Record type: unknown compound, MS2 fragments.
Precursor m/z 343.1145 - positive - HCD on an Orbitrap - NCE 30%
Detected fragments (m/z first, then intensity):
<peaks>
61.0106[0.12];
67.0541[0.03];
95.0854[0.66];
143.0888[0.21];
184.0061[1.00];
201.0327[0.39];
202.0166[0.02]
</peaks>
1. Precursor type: [M+H]+
2. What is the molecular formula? C15H22N2O3S2
3. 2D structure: C1CC(NC(=O)c2ncccc2S(C)(=O)=O)CCC1CSC
